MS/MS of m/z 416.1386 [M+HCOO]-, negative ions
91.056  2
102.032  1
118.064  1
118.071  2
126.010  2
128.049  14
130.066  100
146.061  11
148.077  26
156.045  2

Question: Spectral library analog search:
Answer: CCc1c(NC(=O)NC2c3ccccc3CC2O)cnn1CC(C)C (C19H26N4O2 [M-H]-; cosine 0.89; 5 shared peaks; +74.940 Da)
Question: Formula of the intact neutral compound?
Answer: C20H22ClN3O2
Question: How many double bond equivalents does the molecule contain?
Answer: 11
Question: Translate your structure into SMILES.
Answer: O=C(NC1CCN(c2cccc(Cl)c2)C1)NC1c2ccccc2CC1O
Question: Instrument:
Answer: Bruker timsTOF Pro 2
Question: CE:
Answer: 60 eV
Question: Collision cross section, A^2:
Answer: 206.0
